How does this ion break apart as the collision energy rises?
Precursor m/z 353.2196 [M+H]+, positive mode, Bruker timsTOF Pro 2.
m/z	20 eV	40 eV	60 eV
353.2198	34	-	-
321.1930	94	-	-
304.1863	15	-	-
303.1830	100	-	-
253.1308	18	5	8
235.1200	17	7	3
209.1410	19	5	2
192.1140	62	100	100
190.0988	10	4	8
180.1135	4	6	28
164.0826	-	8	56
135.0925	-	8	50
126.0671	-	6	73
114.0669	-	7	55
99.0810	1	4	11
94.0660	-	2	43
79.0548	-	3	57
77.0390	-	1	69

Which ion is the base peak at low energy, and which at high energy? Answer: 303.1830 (C16H23N4O2+) and 192.1140 (C10H14N3O+), respectively.
Main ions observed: 321.1930 C16H25N4O3+, 303.1830 C16H23N4O2+, 253.1308 C11H17N4O3+, 235.1200 C11H15N4O2+, 209.1410 C10H17N4O+, 192.1140 C10H14N3O+, 180.1135 C9H14N3O+, 164.0826 C8H10N3O+. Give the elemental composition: C17H28N4O4. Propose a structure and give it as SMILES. n1(C)nc(C2CC(O)C(CNC(=O)CC3(COC)CC3)C2)n(C)c1=O.
